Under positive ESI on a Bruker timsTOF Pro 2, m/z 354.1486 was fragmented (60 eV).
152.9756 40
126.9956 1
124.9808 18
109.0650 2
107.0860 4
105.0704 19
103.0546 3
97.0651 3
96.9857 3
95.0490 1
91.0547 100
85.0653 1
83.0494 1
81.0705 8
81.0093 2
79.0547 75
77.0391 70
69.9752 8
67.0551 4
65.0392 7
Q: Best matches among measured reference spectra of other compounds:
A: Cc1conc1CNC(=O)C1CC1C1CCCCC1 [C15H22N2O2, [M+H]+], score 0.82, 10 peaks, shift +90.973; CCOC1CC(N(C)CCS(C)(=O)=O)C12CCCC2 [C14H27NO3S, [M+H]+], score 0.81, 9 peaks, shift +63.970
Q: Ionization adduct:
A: [M+H]+
Q: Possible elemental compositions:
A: C16H23N3O4S (+1.1 ppm), C17H19N7S (-2.7 ppm), C19H22F3NS (-3.3 ppm), C9H23F3N5O4P (-7.5 ppm), C13H27N3O4S2 (-8.4 ppm); 65 CHNOPSFCl formulas within 10 ppm
Q: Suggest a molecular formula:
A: C16H23N3O4S
Q: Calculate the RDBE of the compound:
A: 7
Q: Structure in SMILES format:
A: CCOC(=O)Nc1scnc1C(=O)NC1C(C)C(OC)C12CCC2
